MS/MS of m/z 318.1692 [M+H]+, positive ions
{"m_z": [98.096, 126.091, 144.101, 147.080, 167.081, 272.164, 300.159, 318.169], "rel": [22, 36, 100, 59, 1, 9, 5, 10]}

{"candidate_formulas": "C8H21F2N7O4 (-1.2 ppm), C19H24FNS (+1.8 ppm), C18H23NO4 (-2.5 ppm), C9H22F3N7S (+3.1 ppm); 13 CHNOPSFCl formulas within 5 ppm", "formula": "C18H23NO4", "groups": "carboxylic acid; amide; benzene ring; piperidine", "smiles": "CC1CC(C(=O)O)CN(C(=O)Cc2ccc3c(c2)CCCO3)C1", "instrument": "Orbitrap ID-X", "collision_energy": "30% (normalized)"}
